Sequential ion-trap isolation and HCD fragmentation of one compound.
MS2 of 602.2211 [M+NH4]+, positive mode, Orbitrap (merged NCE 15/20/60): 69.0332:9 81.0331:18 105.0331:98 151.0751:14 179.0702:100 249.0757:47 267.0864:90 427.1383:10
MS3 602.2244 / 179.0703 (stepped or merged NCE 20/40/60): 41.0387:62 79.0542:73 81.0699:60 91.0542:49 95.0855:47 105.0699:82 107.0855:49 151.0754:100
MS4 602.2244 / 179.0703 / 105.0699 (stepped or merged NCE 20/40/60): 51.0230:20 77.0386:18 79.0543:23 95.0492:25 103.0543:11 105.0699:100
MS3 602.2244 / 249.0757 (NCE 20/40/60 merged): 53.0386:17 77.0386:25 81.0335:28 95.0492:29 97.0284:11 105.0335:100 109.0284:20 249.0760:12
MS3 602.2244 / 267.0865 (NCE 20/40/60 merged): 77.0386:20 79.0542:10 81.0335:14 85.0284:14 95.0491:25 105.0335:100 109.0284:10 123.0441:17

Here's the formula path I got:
C30H36NO12+, minus C20H25NO9 gives C10H11O3+, minus C2H2O3 gives C8H9+
C30H36NO12+, minus C17H23NO7 gives C13H13O5+
C30H36NO12+, minus C17H21NO6 gives C13H15O6+
{"formula": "C30H32O12", "name": "Benzoylpaeoniflorin", "smiles": "C(OC(=O)c1ccccc1)C12C3OC4(O)CC(C)(O3)C1(OC1OC(COC(=O)c3ccccc3)C(O)C(O)C1O)CC42", "main_genus": "Paeonia"}
